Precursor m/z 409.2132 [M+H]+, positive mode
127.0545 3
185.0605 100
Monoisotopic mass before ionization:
408.2049
Molecular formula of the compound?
C24H28N2O4
Peak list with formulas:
185.0605 C12H9O2+; 127.0545 C10H7+
Give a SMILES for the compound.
COc1ccc(C(CNC(=O)c2cc3ccccc3cc2OC)N(C)C)cc1OC
Instrument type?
Bruker timsTOF Pro 2
Collision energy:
40 eV
CCS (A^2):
207.3
